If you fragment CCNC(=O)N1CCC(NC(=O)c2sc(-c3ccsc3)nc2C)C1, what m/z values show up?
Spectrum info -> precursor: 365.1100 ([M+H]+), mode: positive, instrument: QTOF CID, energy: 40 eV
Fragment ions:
mz:138.967 ab:0.03 / mz:179.994 ab:0.34 / mz:181.990 ab:0.03 / mz:182.009 ab:0.04 / mz:207.005 ab:0.08 / mz:207.989 ab:1.00 / mz:209.986 ab:0.10 / mz:320.053 ab:0.14
CCS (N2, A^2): 189.7
